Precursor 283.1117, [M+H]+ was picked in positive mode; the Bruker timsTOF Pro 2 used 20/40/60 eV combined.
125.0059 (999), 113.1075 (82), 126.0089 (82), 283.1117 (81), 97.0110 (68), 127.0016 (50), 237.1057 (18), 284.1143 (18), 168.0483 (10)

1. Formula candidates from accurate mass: C11H12F2N6O (+1.3 ppm), C13H18N2O3S (+2.2 ppm), C8H19ClN6OS (+5.2 ppm), C15H16F2O3 (-8.2 ppm); 30 CHNOPSFCl formulas within 10 ppm
2. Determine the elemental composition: C13H18N2O3S
3. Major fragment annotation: 125.0059 C6H5OS+, 113.1075 C6H13N2+, 97.0110 C5H5S+
4. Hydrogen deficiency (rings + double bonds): 6
5. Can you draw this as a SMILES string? Cc1ccc(C(=O)N2CCN(C(C)C(=O)O)CC2)s1
